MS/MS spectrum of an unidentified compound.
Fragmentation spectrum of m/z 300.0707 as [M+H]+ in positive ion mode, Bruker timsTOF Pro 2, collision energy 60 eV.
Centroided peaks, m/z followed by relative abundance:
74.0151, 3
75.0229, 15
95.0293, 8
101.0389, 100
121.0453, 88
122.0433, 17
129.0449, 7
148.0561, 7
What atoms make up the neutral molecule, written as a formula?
C13H14FNO4S
Enter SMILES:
COCCS(=O)(=O)Cc1coc(-c2ccc(F)cc2)n1
